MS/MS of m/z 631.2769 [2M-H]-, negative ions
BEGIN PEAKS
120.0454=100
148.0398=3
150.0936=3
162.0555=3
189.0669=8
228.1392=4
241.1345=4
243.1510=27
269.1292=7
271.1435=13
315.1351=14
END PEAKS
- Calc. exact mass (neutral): 316.1423
- Neutral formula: C17H20N2O4
- Major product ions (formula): 315.1351 C17H19N2O4-, 243.1510 C15H19N2O-, 120.0454 C7H6NO-
- Detected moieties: carboxylic acid, amide, benzene ring, pyrrolidine
- In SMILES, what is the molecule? NC(=O)c1ccc(C(=O)N2C(C(=O)O)CC3CCCCC32)cc1
- Which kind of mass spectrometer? Bruker timsTOF Pro 2
- Collision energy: 60 eV
- Collision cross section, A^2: 244.8
